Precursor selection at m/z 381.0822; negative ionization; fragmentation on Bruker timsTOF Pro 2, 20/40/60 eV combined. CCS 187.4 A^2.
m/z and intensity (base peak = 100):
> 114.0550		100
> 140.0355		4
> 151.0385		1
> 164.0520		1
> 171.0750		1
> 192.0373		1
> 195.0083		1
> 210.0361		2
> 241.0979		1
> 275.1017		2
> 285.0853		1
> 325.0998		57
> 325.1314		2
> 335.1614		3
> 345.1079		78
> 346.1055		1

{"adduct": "[M+Cl]-", "neutral_mass": "346.1140", "neutral_losses": "ClH (hydrogen chloride) to 345.1079", "formula": "C15H17F3N2O4", "rdbe": "7", "smiles": "COc1ccc(C(NC(=O)NC2CC(C(=O)O)C2)C(F)(F)F)cc1"}
